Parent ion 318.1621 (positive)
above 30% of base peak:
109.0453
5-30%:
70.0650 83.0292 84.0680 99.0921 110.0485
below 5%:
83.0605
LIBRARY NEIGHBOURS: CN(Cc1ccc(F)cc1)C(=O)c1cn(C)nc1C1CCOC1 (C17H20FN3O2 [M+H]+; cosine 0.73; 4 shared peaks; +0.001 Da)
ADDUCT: [M+H]+
NEUTRAL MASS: 317.1540
FORMULA: C17H20FN3O2
PRECURSOR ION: C17H21FN3O2+
SMILES: Cc1cc(CN2CCN(C(=O)Cc3ccc(F)cc3)CC2)no1
NAME: 2-(4-fluorophenyl)-1-{4-[(5-methyl-1,2-oxazol-3-yl)methyl]piperazin-1-yl}ethan-1-one
INSTRUMENT: Bruker timsTOF Pro 2
COLLISION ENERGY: 60 eV
CCS: 176.2
